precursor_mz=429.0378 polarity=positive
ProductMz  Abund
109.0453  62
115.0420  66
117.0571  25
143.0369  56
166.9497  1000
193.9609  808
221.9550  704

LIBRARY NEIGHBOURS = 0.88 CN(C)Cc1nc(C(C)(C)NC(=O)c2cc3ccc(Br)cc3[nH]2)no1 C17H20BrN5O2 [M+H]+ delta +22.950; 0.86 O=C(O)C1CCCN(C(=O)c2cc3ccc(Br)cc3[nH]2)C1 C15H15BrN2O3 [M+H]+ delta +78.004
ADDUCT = [M+H]+
FORMULA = C19H14BrFN4O2
FRAGMENTS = 221.9550 C9H5BrNO+, 109.0453 C7H6F+
DIAGNOSTIC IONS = 109.0453 = fluorobenzyl
SMILES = c1cc(Br)cc2cc(C(=O)NCc3nc(Cc4ccccc4F)no3)[nH]c12
INSTRUMENT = Bruker timsTOF Pro 2
COLLISION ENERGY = 60 eV
CCS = 194.4
